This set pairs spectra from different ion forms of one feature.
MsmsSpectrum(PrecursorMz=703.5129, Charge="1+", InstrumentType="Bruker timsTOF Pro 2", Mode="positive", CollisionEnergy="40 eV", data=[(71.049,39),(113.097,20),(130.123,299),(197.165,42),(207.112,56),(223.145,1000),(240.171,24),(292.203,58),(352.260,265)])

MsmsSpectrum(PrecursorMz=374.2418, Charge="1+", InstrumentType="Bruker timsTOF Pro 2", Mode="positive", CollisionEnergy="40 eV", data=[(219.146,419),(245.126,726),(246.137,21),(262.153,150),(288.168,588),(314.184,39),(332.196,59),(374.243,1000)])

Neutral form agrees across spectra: 351.2528 from 703.5129 as [2M+H]+, 351.2526 from 374.2418 as [M+Na]+.
Q: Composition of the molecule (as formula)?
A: C19H33N3O3
Q: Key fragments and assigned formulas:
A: from the [M+Na]+ precursor, 314.184 C16H25N3NaO2+; 288.168 C14H23N3NaO2+; 262.153 C12H21N3NaO2+; 245.126 C12H18N2NaO2+; 219.146 C11H20N2NaO+
Q: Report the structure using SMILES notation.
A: CC(C)OC1(C)CC1NC(=O)NC1CCC(C(=O)N2CCCCC2)C1
